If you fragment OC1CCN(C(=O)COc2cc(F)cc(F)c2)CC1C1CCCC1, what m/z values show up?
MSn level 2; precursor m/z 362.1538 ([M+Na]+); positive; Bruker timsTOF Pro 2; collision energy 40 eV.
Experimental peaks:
m/z 106.0655   91 / 132.0580   14 / 133.0737   17 / 174.1026   100 / 189.1120   8 / 199.0995   9 / 202.1001   22 / 249.1268   11.
